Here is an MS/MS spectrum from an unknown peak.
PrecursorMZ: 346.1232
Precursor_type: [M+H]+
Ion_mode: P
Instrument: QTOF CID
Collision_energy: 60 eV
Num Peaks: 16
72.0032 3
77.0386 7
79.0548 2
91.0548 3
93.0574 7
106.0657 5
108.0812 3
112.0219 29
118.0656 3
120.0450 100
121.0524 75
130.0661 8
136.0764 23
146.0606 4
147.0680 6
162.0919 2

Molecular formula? C17H19N3O3S
Any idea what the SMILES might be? COc1ccccc1N1CC(C(=O)NCc2nc(C)cs2)CC1=O
